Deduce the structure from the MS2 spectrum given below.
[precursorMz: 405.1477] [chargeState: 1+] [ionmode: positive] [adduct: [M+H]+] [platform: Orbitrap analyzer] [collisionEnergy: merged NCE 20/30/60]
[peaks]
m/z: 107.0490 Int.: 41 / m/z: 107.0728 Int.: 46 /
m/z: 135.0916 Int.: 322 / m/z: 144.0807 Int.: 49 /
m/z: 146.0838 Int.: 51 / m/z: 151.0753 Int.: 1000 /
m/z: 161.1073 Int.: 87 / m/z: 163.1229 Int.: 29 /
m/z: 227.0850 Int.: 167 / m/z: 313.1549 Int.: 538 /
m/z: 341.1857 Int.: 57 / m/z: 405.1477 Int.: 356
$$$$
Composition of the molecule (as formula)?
C20H24N2O5S
Structural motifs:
amide; methoxy; aniline nitrogen; sulfonamide; benzene ring
SMILES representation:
COc1ccc(CC(=O)Nc2cc(N3CCCS3(=O)=O)ccc2C)cc1OC
